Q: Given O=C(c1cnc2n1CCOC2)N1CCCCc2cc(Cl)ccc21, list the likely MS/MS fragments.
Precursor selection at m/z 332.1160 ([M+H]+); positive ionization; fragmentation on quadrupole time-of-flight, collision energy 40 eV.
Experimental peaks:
95.061 : 40 <C5H7N2+>
121.040 : 211 <C6H5N2O+>
166.006 : 531 <C8H5ClNO+>
167.086 : 40
180.022 : 81 <C9H7ClNO+>
180.058 : 118 <C10H11ClN+>
302.106 : 57 <C16H17ClN3O+>
332.117 : 999 <C17H19ClN3O2+>
CCS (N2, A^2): 178.8
